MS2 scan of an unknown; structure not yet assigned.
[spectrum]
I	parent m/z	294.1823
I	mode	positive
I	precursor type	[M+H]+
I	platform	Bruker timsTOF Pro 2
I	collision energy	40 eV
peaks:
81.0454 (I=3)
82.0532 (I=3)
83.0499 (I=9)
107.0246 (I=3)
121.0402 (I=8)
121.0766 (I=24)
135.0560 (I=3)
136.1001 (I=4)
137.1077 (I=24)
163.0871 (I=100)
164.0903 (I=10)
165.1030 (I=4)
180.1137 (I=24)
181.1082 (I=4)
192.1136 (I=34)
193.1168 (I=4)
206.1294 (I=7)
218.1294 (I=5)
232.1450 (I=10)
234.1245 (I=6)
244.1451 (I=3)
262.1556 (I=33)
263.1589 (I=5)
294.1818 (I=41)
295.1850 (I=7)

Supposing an [M+H]+ ion, M works out to 294.1823 - 1.0073 = 293.1750 Da.
10 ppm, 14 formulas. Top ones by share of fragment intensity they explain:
C15H23N3O3 +3.7 ppm, 91%
C9H24N7O2P +7.2 ppm, 45%
C8H20FN9O2 +9.0 ppm, 83%
Most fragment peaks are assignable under C15H23N3O3, so it is kept (+3.7 ppm, RDBE 6).
My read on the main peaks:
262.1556 C14H20N3O2+, loss of methanol (CH4O)
232.1450 C13H18N3O+, loss of C2H6O2
192.1136 C10H14N3O+, loss of C5H10O2
180.1137 C9H14N3O+, loss of C6H10O2
163.0871 C9H11N2O+, loss of C6H13NO2
137.1077 C8H13N2+, loss of C7H11NO3
121.0766 C7H9N2+, loss of C8H15NO3
Substructure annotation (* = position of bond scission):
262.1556 *C1CCOCC1NC(=O)c1cnc2n1CCCCC2
192.1136 *C(*)NC(=O)c1cnc2n1CCCCC2
180.1137 *NC(=O)c1cnc2n1CCCCC2
163.0871 *C(=O)c1cnc2n1CCCCC2
What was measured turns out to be COC1CCOCC1NC(=O)c1cnc2n1CCCCC2, i.e. C15H23N3O3.
